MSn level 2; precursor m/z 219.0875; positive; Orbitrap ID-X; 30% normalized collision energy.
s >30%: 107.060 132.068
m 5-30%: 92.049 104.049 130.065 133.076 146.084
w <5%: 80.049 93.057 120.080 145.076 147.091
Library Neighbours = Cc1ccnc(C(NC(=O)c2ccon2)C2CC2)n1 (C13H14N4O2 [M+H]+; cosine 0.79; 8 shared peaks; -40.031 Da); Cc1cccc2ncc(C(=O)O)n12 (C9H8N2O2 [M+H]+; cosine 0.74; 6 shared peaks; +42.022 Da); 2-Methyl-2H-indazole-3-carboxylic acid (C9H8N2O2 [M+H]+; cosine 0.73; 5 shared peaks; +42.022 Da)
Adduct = [M+H]+
Formula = C10H10N4O2
Fragments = 93.057 C6H7N+, 92.049 C6H6N+, 80.049 C5H6N+
Groups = carboxylic acid; pyridine
Smiles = c1cc(Cn2nnc(C(=O)O)c2C)ccn1
